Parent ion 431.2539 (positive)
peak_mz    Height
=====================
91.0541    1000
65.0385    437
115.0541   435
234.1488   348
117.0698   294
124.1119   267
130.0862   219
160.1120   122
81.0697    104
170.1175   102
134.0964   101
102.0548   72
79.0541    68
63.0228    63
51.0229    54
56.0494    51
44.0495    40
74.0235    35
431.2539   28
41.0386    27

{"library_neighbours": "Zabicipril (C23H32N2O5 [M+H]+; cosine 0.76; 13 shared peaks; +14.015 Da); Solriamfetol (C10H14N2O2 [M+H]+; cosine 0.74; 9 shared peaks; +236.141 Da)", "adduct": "[M+H]+", "neutral_mass": "430.2468", "candidate_formulas": "C24H34N2O5 (-0.3 ppm), C14H32F2N8O5 (+0.6 ppm), C18H40Cl2N4O3 (-2.6 ppm), C14H35FN8O4S (-4.6 ppm); 43 CHNOPSFCl formulas within 5 ppm", "formula": "C24H34N2O5", "precursor_ion": "C24H35N2O5+", "diagnostic_ions": "91.0541 = benzyl/tropylium", "name": "trandolapril", "smiles": "C1(C(=O)O)CC2CCCCC2N1C(=O)C(C)NC(CCc1ccccc1)C(=O)OCC", "instrument": "Orbitrap ID-X, MSn scans merged into one pseudo-MS2", "collision_energy": "merged NCE 20/30/40/60"}
